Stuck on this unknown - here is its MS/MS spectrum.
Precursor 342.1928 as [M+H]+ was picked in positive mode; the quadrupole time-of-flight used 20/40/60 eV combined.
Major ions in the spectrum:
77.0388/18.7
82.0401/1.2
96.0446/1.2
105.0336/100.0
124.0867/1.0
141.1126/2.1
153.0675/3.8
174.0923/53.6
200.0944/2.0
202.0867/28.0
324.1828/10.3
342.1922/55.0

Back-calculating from [M+H]+, 342.1928 - 1.0073 yields a neutral mass of 341.1855 Da.
Formula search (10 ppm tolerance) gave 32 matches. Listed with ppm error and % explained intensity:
C18H23N5O2 +1.0 ppm, 100%
C15H24FN5O3 -2.3 ppm, 87%
C13H24ClN9 +3.5 ppm, 94%
C16H28N3O3P -3.8 ppm, 86%
Result: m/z 324.1828 explained (C18H22N5O+, C18H23N5O2); not explained (C13H24ClN9).
We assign C18H23N5O2, which fits the MS/MS peaks best (+1.0 ppm; RDBE = 10).
Main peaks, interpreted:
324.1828 C18H22N5O+, loss of water (H2O)
202.0867 C12H12NO2+, loss of C6H12N4
174.0923 C11H12NO+, loss of C7H12N4O
105.0336 C7H5O+, loss of C11H19N5O; benzoyl
77.0388 C6H5+, loss of C12H19N5O2; phenyl
Give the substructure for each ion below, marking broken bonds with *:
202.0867 *C(=O)C1CCCN1C(=O)c1ccccc1
174.0923 *C1CCCN1C(=O)c1ccccc1
105.0336 *C(=O)c1ccccc1
77.0388 *c1ccccc1
The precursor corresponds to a C18H23N5O2 species with structure CC(C)n1cnnc1CNC(=O)C1CCCN1C(=O)c1ccccc1.
